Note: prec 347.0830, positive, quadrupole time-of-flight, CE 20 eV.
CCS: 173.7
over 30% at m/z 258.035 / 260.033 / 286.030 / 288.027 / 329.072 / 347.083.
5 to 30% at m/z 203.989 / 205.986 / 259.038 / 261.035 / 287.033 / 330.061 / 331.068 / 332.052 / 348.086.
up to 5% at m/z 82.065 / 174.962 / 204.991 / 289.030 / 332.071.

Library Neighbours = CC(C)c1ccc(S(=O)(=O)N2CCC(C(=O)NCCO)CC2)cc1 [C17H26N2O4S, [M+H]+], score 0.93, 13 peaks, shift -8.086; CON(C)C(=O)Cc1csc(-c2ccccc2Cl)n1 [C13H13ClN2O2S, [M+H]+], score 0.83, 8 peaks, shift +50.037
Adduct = [M+H]+
Neutral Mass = 346.0754
Formula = C14H19ClN2O4S
Neutral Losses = H2O (water) to 329.072
Groups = amide, alcohol, sulfonamide, benzene ring, piperidine, aryl chloride
Smiles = c1(Cl)ccc(S(=O)(=O)N2CCC(C(=O)NCCO)CC2)cc1
